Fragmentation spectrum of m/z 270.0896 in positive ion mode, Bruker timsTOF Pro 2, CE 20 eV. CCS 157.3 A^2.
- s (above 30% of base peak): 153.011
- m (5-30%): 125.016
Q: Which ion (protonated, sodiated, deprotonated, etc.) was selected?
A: [M+H]+
Q: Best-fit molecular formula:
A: C13H16ClNO3
Q: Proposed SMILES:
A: Cc1c(Cl)cccc1C(=O)N(CC(=O)O)C(C)C
Q: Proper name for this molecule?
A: 2-[1-(3-chloro-2-methylphenyl)-N-(propan-2-yl)formamido]acetic acid
